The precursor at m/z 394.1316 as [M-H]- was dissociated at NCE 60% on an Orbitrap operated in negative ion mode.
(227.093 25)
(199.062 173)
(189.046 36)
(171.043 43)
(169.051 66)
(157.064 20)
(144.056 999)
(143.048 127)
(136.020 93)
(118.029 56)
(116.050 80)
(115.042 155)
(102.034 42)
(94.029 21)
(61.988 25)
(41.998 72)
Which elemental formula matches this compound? C20H18FN5O3. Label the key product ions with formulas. 199.062 C10H7N4O-, 171.043 C9H5N3O-, 169.051 C9H5N4-, 144.056 C8H6N3-, 143.048 C8H5N3-, 118.029 C7H4NO-, 116.050 C8H6N-, 41.998 CNO-. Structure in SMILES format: C1C(c2ccc(OC)c(F)c2)=NOC1CNC(=O)c1cn[nH]c1-c1ccncc1.
